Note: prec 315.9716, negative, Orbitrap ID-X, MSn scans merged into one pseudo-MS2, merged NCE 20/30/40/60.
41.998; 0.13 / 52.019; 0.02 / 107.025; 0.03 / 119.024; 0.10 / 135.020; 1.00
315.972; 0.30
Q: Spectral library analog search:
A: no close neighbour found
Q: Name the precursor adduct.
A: [M-H]-
Q: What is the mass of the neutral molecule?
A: 316.9800
Q: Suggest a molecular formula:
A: C13H8BrN3O2
Q: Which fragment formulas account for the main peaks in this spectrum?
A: 41.998 CNO-
Q: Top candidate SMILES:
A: c1(=O)[nH]cccc1-c1nc(-c2ccccc2Br)no1
Q: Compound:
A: 3-[3-(2-BROMOPHENYL)-1,2,4-OXADIAZOL-5-YL]-1,2-DIHYDROPYRIDIN-2-ONE
